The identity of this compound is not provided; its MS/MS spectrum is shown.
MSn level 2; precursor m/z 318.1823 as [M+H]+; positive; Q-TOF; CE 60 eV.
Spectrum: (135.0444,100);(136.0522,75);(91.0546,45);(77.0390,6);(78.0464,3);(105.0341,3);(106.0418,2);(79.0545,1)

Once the [M+H]+ adduct is accounted for, M = 318.1823 - 1.0073 = 317.1750 Da.
23 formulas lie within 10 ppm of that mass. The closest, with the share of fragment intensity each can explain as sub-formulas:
C10H23N9OS +1.2 ppm, 100%
C17H23N3O3 +3.4 ppm, 100%
C11H24N7O2P +6.7 ppm, 100%
C12H21F2N7O -8.0 ppm, 100%
Coverage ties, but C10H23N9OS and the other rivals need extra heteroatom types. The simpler C17H23N3O3 is right (+3.4 ppm; RDBE 8).
Main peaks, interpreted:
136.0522 C6H6N3O+, loss of C11H18O2
135.0444 C8H7O2+, loss of C9H17N3O
105.0341 C7H5O+, loss of C10H19N3O2
91.0546 C7H7+, loss of C10H17N3O3; benzyl/tropylium
78.0464 C6H6+, loss of C11H18N3O3
77.0390 C6H5+, loss of C11H19N3O3; phenyl
Matched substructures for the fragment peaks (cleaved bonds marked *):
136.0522 *CC(=O)Nc1ccnn1C*
135.0444 *c1cccc(OC)c1OC
Formula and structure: C17H23N3O3; COc1cccc(Cn2nccc2NC(=O)CC(C)C)c1OC
